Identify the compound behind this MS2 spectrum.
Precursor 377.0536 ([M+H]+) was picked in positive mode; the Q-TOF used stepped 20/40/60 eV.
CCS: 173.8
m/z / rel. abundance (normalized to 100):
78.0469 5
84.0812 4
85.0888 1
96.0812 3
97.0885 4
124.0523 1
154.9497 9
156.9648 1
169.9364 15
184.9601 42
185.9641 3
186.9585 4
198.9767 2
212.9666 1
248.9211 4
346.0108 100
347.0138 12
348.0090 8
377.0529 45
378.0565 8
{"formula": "C14H21BrN2O3S", "smiles": "CNCC1CCN(S(=O)(=O)c2cc(OC)ccc2Br)CC1"}
